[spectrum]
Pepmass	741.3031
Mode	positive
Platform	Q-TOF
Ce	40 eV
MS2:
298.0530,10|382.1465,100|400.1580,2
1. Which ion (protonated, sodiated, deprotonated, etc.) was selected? [2M+Na]+
2. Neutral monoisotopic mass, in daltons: 359.1567
3. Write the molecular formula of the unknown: C17H26FNO4S
